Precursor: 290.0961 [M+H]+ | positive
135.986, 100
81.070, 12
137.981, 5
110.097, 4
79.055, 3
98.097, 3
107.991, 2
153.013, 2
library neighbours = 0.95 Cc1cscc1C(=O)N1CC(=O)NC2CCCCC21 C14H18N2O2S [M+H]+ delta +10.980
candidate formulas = C6H17ClFN7OS (+0.1 ppm), C14H15N3O2S (+1.1 ppm), C6H14ClF2N7O2 (+7.8 ppm); 41 CHNOPSFCl formulas within 10 ppm
formula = C14H15N3O2S
fragments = 135.986 C6H2NOS+, 110.097 C7H12N+, 81.070 C6H9+
smiles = N#Cc1csc(C(=O)N2CC(=O)NC3CCCCC32)c1
instrument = Bruker timsTOF Pro 2
collision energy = 40 eV
ccs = 173.2
